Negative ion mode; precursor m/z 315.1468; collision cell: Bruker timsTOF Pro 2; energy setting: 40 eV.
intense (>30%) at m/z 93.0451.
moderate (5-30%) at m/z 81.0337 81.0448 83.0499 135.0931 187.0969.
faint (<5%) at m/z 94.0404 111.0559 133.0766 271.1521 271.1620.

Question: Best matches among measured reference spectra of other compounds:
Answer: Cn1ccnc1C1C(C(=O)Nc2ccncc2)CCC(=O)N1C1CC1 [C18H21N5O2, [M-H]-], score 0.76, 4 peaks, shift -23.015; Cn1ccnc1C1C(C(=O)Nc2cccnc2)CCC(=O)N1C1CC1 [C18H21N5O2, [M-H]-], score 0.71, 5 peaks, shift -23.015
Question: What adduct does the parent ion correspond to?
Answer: [M-H]-
Question: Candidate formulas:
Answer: C15H28Cl2F2 (+1.5 ppm), C16H20N4O3 (+1.7 ppm), C13H21FN4O4 (-1.9 ppm); 36 CHNOPSFCl formulas within 10 ppm
Question: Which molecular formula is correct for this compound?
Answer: C16H20N4O3
Question: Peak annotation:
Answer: 135.0931 C8H11N2-; 93.0451 C5H5N2-; 83.0499 C5H7O-; 81.0448 C4H5N2-; 81.0337 C5H5O-
Question: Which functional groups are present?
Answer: carboxylic acid, pyridine, pyrazole
Question: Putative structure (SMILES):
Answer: OC(=O)c1cccnc1NCC1CCCOC1c1ccnn1C
Question: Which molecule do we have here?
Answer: 2-({[(2R,3S)-2-(1-methyl-1H-pyrazol-5-yl)oxan-3-yl]methyl}amino)pyridine-3-carboxylic acid
